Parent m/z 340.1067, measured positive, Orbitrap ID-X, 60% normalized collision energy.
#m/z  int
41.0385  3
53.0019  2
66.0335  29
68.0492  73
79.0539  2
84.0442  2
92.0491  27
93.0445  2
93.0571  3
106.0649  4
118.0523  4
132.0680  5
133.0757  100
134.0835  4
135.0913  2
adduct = [M+H]+
neutral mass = 339.0995
precursor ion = C16H14F4N3O+
fragments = 134.0835 C8H10N2+, 133.0757 C8H9N2+, 132.0680 C8H8N2+, 118.0523 C7H6N2+, 92.0491 C6H6N+, 41.0385 C3H5+
formula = C16H13F4N3O
rdbe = 10
groups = amide, benzene ring, pyrimidine, trifluoromethyl, aryl fluoride
smiles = FC(F)(F)c1cccc(NC(=O)c2cc(C)nc(C3CC3)n2)c1F
